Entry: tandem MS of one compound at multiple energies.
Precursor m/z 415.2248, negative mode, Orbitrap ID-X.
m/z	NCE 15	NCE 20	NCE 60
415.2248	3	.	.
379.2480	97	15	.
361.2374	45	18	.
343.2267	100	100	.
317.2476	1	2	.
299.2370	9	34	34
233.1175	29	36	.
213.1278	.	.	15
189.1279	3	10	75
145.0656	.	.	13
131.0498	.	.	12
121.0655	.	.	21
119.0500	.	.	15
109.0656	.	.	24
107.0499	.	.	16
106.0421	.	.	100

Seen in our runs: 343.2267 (C22H31O3-) tops the low-energy scan, 106.0421 (C7H6O-) tops the high-energy scan.
1. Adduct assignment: [M+Cl]-
2. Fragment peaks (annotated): 379.2480 C22H35O5-, 361.2374 C22H33O4-, 343.2267 C22H31O3-, 299.2370 C21H31O-, 233.1175 C14H17O3-, 213.1278 C15H17O-, 189.1279 C13H17O-, 145.0656 C10H9O-
3. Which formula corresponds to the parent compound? C22H36O5
4. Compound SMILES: CCCCC(C)CC(O)C=CC1C(O)CC(=O)C1CCCCC=CC(=O)O
5. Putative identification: Limaprost
